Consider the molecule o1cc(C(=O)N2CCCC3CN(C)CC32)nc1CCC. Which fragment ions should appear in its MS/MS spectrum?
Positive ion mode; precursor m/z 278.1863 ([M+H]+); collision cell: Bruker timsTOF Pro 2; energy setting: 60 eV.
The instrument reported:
92.0580:970 96.0818:231[C6H10N+] 109.0869:925[C7H11N+] 110.0627:1000 119.0492:187[C8H7O+] 138.0544:516[C7H8NO2+]
